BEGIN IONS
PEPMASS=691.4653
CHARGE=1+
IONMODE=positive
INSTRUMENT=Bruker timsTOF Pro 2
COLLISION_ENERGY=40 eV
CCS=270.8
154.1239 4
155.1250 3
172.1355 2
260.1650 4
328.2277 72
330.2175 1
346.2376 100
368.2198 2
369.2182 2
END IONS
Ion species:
[2M+H]+
State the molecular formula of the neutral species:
C21H31NO3
Annotate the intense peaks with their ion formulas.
346.2376 C21H32NO3+, 328.2277 C21H30NO2+, 260.1650 C16H22NO2+, 154.1239 C9H16NO+
Structure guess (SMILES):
CC(C)c1ccc(CCC(=O)N2CCOCC2C2CCCC2O)cc1
